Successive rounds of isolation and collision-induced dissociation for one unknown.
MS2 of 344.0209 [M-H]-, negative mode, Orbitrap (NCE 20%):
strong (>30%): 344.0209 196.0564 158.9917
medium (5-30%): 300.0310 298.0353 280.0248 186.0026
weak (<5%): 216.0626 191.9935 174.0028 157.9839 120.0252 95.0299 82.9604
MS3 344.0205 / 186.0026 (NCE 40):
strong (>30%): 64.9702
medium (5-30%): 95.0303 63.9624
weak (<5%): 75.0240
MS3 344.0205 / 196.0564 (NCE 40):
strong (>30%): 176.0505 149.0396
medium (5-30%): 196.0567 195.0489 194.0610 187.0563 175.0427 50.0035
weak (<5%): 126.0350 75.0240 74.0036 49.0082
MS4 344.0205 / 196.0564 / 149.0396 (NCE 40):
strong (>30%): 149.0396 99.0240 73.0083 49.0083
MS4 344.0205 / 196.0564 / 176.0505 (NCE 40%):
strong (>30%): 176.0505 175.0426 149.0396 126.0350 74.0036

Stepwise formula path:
C14H9F3NO4S-, minus C7H4F2O2 gives C7H5FNO2S-
1. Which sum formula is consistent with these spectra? C14H10F3NO4S
2. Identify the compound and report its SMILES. O=C(O)c1ccc(F)c(CNS(=O)(=O)c2ccc(F)cc2F)c1
